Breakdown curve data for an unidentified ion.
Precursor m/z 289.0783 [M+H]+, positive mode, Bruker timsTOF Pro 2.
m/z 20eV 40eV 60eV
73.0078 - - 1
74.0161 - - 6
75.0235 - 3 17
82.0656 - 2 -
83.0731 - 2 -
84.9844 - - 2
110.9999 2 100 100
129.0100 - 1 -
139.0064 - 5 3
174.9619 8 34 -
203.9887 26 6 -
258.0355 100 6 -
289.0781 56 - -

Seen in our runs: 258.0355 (C11H13ClNO2S+) tops the low-energy scan, 110.9999 (C6H4Cl+) tops the high-energy scan.
- What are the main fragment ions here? 258.0355 C11H13ClNO2S+, 203.9887 C7H7ClNO2S+, 174.9619 C6H4ClO2S+, 110.9999 C6H4Cl+, 75.0235 C6H3+
- Empirical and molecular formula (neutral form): C12H17ClN2O2S
- 2D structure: CNC1CCCN(S(=O)(=O)c2cccc(Cl)c2)C1
